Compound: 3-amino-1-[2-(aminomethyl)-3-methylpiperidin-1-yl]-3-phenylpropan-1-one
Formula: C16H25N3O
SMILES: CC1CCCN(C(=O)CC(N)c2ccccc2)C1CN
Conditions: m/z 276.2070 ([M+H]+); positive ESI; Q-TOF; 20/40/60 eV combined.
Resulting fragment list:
HIGH, >30%: m/z 112.113 [C7H14N+]; 153.140 [C9H17N2+]; 155.119 [C8H15N2O+]; 242.155 [C16H20NO+]; 259.182 [C16H23N2O+]; 276.208 [C16H26N3O+]
MID, 5-30%: m/z 95.087 [C7H11+]; 103.055 [C8H7+]; 106.066 [C7H8N+]; 110.097 [C7H12N+]; 131.050 [C9H7O+]; 171.150 [C9H19N2O+]; 258.197 [C16H24N3+]
LOW, <5%: m/z 77.040 [C6H5+]; 79.056 [C6H7+]; 83.087 [C6H11+]; 84.082 [C5H10N+]; 93.071 [C7H9+]; 129.139 [C7H17N2+]
Collision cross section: 166.3
